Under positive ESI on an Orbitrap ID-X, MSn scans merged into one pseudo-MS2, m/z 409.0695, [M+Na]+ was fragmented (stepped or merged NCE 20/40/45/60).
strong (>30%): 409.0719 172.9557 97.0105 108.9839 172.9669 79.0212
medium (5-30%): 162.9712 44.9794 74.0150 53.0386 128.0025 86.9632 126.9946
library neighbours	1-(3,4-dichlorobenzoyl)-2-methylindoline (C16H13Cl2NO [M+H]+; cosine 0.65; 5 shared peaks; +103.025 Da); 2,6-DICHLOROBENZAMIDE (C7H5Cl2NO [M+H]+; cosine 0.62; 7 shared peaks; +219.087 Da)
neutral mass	386.0800
candidate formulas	C17H20Cl2N2O4 (+0.7 ppm), C14H22ClF2N2O2PS (+1.7 ppm), C13H18ClF3N4O2S (+3.0 ppm), C15H19ClN4O4S (-3.3 ppm); 99 CHNOPSFCl formulas within 5 ppm
formula	C17H20Cl2N2O4
fragments	172.9557 C7H3Cl2O+; 108.9839 C6H2Cl+; 74.0150 C6H2+; 53.0386 C4H5+
smiles	COC(=O)C(C)CNC(=O)C1CCCN1C(=O)c1cc(Cl)cc(Cl)c1
name	methyl 3-{[1-(3,5-dichlorobenzoyl)pyrrolidin-2-yl]formamido}-2-methylpropanoate
